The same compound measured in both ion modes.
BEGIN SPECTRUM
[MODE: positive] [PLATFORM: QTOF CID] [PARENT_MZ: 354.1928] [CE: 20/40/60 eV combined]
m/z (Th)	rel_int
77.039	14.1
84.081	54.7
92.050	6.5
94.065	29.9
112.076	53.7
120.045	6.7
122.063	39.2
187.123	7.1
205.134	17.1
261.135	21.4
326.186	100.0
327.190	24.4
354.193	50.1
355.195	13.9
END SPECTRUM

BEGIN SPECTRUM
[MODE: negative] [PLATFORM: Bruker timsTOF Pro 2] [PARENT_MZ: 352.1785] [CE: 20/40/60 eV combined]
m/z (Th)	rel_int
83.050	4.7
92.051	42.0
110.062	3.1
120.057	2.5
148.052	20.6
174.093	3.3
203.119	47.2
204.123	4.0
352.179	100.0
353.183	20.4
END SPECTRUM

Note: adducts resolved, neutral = 353.1855 from 354.1928 as [M+H]+; 353.1858 from 352.1785 as [M-H]-.
Formula	C19H23N5O2
Fragments	from the [M+H]+ precursor, 261.135 C13H17N4O2+, 205.134 C12H17N2O+, 112.076 C6H10NO+, 94.065 C6H8N+, 84.081 C5H10N+
Smiles	C1CCN(C(=O)C2CCc3[nH]nnc3C2)CC1C(=O)Nc1ccccc1
